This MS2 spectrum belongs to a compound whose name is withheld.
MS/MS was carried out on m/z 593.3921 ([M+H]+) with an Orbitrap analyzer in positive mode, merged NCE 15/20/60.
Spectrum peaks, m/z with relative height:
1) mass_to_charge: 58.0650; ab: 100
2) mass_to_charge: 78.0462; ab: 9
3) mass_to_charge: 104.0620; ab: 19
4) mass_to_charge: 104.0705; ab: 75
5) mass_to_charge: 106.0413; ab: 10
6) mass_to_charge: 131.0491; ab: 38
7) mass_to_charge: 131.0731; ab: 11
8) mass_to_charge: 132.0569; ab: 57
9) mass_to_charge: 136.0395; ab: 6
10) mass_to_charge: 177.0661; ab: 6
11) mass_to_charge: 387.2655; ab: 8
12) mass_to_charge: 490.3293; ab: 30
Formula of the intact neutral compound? C31H52N4O7. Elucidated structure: CCCCCCCCCCCCCC(=O)NC(COC(=O)CN(C)C)C(OC(=O)CN(C)C)c1ccc([N+](=O)[O-])cc1.
